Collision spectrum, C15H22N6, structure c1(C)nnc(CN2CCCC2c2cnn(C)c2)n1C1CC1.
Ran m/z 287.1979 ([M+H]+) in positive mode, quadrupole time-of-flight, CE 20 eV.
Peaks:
95.0613,9.6% <C5H7N2+>; 124.0876,14.8% <C6H10N3+>; 135.0929,4.1% <C8H11N2+>; 164.1193,100.0% <C9H14N3+>; 205.1453,11.9% <C11H17N4+>; 287.1980,10.7% <C15H23N6+>
Ion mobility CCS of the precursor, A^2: 238.6
